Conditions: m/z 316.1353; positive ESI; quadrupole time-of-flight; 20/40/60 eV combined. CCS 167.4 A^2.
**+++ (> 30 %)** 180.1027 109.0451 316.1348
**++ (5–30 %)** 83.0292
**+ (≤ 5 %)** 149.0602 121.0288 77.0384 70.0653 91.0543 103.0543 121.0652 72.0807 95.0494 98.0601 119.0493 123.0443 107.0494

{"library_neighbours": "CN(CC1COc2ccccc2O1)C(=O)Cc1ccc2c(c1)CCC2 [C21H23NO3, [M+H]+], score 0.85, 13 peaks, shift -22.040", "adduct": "[M+H]+", "formula": "C18H18FNO3", "precursor_ion": "C18H19FNO3+", "groups": "amide, benzene ring, aryl fluoride", "smiles": "CN(CC1COc2ccccc2O1)C(=O)Cc1cccc(F)c1"}
